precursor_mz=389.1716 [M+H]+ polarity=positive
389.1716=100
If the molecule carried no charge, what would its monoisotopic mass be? 388.1648
Chemical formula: C21H20N6O2
Instrument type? Orbitrap ID-X
Energy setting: NCE 20
